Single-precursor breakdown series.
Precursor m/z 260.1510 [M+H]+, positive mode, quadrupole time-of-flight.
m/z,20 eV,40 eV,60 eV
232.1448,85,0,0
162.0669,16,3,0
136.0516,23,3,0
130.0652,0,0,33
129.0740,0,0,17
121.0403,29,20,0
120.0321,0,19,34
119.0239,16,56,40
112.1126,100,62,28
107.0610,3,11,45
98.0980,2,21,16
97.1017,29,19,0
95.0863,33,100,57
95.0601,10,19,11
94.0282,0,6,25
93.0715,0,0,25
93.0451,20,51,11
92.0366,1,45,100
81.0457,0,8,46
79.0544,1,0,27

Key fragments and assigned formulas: 112.1126 C7H14N+; 98.0980 C6H12N+; 97.1017 C7H13+; 95.0863 C7H11+; 93.0715 C7H9+; 79.0544 C6H7+
Write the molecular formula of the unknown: C13H17N5O
Tentative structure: CC1CCC(C)(C)N1C(=O)c1ccc2nnnn2c1
